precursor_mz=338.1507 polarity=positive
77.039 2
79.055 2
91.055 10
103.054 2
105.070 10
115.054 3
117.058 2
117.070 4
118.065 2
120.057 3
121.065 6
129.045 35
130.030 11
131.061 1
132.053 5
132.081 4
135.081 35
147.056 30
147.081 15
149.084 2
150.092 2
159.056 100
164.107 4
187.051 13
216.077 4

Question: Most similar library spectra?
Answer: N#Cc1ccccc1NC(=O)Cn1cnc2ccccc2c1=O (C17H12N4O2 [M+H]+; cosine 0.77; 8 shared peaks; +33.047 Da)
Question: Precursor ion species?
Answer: [M+H]+
Question: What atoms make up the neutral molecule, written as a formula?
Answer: C19H19N3O3
Question: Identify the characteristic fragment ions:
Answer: 91.055 = benzyl/tropylium
Question: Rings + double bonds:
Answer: 12
Question: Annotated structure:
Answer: COc1ccccc1CCNC(=O)Cn1cnc2ccccc2c1=O
Question: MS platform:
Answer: Bruker timsTOF Pro 2
Question: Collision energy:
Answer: 40 eV
Question: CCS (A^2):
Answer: 179.3
